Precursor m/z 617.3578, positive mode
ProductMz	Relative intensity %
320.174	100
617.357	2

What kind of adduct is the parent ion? [2M+Na]+. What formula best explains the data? C18H23N3O. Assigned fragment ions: 320.174 C18H23N3NaO+. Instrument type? Bruker timsTOF Pro 2. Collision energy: stepped 20/40/60 eV. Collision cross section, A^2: 260.4.
